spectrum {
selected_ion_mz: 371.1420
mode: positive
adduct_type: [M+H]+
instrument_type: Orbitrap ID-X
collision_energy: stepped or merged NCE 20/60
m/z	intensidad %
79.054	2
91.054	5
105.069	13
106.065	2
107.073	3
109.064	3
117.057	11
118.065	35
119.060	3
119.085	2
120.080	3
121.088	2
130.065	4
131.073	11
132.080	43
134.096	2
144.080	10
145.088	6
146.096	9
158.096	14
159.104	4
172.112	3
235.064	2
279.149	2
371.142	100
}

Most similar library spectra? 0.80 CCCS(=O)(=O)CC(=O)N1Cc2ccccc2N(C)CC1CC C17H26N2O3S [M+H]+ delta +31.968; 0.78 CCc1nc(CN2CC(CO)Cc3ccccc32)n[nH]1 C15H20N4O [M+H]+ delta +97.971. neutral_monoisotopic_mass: 370.1351. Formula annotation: C20H22N2O3S. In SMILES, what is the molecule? Cc1ccc(N2C(=O)N(c3cccc(C)c3C)C3CS(=O)(=O)CC32)cc1.
